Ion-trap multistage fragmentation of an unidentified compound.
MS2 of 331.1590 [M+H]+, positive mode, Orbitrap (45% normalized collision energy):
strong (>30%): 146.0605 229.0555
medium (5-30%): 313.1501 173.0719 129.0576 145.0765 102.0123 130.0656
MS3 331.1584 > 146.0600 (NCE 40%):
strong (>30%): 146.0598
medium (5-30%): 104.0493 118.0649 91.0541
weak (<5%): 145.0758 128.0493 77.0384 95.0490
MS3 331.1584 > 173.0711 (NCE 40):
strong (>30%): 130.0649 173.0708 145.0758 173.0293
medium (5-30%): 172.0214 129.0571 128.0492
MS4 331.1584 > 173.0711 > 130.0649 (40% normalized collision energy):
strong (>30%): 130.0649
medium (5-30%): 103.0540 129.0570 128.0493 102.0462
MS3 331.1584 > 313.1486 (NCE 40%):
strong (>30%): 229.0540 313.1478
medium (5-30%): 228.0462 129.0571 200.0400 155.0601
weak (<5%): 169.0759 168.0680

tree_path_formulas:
C17H23N4OS+ -(H2O)-> C17H21N4S+
{"formula": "C17H22N4OS", "smiles": "CCCCCCSc1nnc2c(n1)OC(C)Nc1ccccc1-2"}
